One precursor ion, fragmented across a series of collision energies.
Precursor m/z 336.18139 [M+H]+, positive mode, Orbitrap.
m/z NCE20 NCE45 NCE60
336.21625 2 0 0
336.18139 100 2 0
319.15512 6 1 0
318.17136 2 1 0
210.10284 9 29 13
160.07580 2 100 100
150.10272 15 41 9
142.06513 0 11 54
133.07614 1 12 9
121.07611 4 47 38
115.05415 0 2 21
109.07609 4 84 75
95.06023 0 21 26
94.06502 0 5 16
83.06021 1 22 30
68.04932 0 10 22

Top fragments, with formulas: 210.10284 C13H12N3+; 150.10272 C8H12N3+; 142.06513 C10H8N+; 133.07614 C8H9N2+; 121.07611 C7H9N2+; 109.07609 C6H9N2+; 95.06023 C5H7N2+; 94.06502 C6H8N+
Which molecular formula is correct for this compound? C19H21N5O
Annotation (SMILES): c1(C2CN(C(=O)c3cc(C)c4ccccc4n3)CC2N)cn(C)cn1
